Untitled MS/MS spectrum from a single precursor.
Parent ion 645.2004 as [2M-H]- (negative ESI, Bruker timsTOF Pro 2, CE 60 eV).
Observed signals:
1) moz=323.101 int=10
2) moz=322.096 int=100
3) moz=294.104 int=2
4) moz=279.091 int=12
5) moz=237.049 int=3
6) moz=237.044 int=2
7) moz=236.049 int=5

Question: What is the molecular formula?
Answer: C15H18ClN3O3
Question: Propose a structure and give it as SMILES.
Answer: O=C(c1cc(Cl)ccc1O)N1CCC(N2CCNC2=O)CC1
